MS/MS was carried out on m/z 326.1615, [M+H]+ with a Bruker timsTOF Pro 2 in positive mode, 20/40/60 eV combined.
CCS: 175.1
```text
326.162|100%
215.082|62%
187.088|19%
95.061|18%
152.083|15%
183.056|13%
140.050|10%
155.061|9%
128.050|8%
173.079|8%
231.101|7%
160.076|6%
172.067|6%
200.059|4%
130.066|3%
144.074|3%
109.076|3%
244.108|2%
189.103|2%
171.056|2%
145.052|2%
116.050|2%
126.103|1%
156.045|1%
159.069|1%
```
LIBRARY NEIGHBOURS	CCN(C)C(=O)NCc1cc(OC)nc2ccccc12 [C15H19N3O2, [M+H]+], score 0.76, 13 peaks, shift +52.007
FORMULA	C17H19N5O2
PRECURSOR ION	C17H20N5O2+
FRAGMENTS	215.082 C12H11N2O2+, 187.088 C11H11N2O+, 95.061 C5H7N2+
RDBE	11
SMILES	c1nn(C)cc1CNC(=O)NCc1cc(OC)nc2ccccc12
